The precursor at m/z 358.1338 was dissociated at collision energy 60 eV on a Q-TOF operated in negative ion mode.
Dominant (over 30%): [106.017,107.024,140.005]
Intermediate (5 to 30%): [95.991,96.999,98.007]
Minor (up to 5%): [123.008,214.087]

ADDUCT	[M-H]-
FORMULA	C17H21N5O2S
SMILES	CCc1ncc2c(n1)CN(C(C)C(=O)Nc1sccc1C(N)=O)CC2
NAME	2-(2-{2-ethyl-5H,6H,7H,8H-pyrido[3,4-d]pyrimidin-7-yl}propanamido)thiophene-3-carboxamide
